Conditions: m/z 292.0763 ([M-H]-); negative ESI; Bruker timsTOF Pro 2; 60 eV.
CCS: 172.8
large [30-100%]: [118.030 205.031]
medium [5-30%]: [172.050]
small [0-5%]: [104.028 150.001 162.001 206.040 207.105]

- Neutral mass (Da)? 293.0834
- Molecular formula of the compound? C13H15N3O3S
- Which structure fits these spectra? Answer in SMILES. COc1ccc(-c2nnc(SC(C)C(=O)O)n2C)cc1
- Annotated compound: 2-{[5-(4-methoxyphenyl)-4-methyl-4H-1,2,4-triazol-3-yl]sulfanyl}propanoic acid
